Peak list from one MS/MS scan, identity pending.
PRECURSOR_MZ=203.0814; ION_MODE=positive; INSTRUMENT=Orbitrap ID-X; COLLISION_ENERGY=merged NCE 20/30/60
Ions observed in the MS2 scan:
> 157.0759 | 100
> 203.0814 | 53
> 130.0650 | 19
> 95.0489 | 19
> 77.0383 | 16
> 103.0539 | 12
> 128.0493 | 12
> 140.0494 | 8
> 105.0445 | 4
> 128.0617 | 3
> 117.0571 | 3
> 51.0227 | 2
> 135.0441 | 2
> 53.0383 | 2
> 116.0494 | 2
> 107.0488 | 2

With [M+H]+ as the ion type, we get M = 203.0814 - 1.0073 = 202.0741.
We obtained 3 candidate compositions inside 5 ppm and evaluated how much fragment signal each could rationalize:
C11H10N2O2 -0.5 ppm, 100%
C8H14ClF3 +2.5 ppm, 0%
C6H11ClN6 +3.7 ppm, 10%
The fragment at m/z 157.0759 argues against C6H11ClN6, since only C11H10N2O2 gives a fit, namely C10H9N2+.
Since C11H10N2O2 explains more fragment intensity than any rival, it was chosen (-0.5 ppm, RDBE 8).
Reading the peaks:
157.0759 C10H9N2+, loss of formic acid (or H2O + CO) (CH2O2)
140.0494 C10H6N+, loss of CH5NO2
128.0493 C9H6N+, loss of C2H5NO2
77.0383 C6H5+, loss of C5H6N2O2; phenyl
Cleavage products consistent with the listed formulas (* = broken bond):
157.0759 *Cn1ccc(-c2ccccc2)n1
77.0383 *c1ccccc1
Thus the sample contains (3-phenyl-1H-pyrazol-1-yl)acetic acid (C11H10N2O2), drawn as O=C(O)Cn1ccc(-c2ccccc2)n1.
